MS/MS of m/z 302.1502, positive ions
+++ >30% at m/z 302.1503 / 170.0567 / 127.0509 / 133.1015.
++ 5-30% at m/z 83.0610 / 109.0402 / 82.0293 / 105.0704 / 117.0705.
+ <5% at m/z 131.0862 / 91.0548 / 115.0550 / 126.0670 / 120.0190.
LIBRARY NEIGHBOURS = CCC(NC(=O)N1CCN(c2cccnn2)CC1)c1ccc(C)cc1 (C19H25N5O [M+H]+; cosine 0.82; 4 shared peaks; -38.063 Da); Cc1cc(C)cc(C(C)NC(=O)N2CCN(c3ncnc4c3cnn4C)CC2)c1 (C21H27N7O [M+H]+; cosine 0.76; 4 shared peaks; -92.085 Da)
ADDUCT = [M+H]+
CANDIDATE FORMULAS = C16H19N3O3 (+0.9 ppm), C10H25Cl2N5O (-2.3 ppm), C10H24ClN3O5 (+8.2 ppm), C11H25FNO5P (-8.3 ppm); 31 CHNOPSFCl formulas within 10 ppm
FORMULA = C16H19N3O3
SMILES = Cc1cc(C)cc(C(C)NC(=O)c2c(C(=O)O)cnn2C)c1
INSTRUMENT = Bruker timsTOF Pro 2
COLLISION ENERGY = 20/40/60 eV combined
CCS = 180.4
